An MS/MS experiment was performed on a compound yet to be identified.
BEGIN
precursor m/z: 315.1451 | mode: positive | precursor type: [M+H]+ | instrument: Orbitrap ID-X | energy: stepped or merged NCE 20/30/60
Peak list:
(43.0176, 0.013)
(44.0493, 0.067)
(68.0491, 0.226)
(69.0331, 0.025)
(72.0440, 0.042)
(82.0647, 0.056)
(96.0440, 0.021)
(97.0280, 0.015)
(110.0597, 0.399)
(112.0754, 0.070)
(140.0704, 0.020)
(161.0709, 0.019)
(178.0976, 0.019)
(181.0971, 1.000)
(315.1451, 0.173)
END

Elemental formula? C16H18N4O3
What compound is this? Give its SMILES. Cc1noc(C)c1CC(=O)NCCn1cc(-c2ccoc2)cn1
